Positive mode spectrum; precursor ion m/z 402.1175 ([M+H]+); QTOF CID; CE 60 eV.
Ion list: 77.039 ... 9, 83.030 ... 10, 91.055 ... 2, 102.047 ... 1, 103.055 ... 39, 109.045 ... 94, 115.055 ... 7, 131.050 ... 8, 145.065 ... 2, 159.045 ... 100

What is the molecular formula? C21H20FNO4S. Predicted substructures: amide, benzene ring, furan, aryl fluoride. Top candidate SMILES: Cc1c(C(=O)N(Cc2cccc(F)c2)C2CCS(=O)(=O)C2)oc2ccccc12.
